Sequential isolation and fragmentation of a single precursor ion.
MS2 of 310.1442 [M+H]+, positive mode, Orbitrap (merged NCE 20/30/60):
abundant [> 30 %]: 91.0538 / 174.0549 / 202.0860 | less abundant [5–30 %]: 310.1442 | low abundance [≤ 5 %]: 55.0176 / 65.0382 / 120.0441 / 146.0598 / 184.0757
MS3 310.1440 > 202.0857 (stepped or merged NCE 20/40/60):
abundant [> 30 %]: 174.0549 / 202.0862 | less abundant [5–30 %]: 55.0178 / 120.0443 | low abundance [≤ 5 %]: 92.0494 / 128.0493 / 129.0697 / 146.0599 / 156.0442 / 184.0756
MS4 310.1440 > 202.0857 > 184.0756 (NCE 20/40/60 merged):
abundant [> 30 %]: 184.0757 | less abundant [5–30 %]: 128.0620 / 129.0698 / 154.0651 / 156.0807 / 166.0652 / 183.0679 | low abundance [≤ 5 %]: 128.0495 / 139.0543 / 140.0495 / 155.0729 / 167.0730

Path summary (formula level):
C19H20NO3+ -(C7H8O)-> C12H12NO2+ -(H2O)-> C12H10NO+
{"formula": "C19H19NO3", "smiles": "O=c1c(CCCOCc2ccccc2)c(O)[nH]c2ccccc12"}
